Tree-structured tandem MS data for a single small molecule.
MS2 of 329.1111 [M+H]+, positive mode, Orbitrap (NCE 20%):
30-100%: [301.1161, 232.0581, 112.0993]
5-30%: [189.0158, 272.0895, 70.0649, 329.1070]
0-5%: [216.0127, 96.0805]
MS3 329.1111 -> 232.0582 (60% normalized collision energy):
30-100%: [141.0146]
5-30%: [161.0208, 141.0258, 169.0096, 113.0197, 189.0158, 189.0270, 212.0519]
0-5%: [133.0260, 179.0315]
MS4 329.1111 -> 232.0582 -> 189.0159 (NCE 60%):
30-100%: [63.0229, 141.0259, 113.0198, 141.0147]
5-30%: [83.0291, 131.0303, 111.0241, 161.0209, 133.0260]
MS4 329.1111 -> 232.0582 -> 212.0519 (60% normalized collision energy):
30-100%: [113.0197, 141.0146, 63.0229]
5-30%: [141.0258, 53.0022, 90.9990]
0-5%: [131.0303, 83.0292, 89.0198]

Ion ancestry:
C15H16F3N2O3+ -(C5H7NO)-> C10H9F3NO2+ -(C2H5N)-> C8H4F3O2+
C15H16F3N2O3+ -(C5H7NO)-> C10H9F3NO2+ -(FH)-> C10H8F2NO2+
1. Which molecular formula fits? C15H15F3N2O3
2. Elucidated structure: O=C(c1cc(O)ccc1C(F)(F)F)N1CCN(C2CC2)C(=O)C1
